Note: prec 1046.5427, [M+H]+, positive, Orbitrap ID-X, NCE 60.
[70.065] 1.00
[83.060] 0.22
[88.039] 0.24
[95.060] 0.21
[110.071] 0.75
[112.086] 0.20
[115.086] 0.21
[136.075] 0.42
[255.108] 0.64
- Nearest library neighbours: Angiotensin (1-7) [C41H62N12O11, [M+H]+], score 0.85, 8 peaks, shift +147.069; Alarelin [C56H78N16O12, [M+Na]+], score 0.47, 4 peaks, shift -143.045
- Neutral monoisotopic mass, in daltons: 1045.5345
- Suggest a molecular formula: C50H71N13O12
- Label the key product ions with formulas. 255.108 C10H15N4O4+; 110.071 C5H8N3+; 70.065 C4H8N+
- Name: Angiotensin ii
- SMILES: CCC(C)C(NC(=O)C(Cc1ccc(O)cc1)NC(=O)C(NC(=O)C(CCCN=C(N)N)NC(=O)C(N)CC(=O)O)C(C)C)C(=O)NC(Cc1cnc[nH]1)C(=O)N1CCCC1C(=O)NC(Cc1ccccc1)C(=O)O
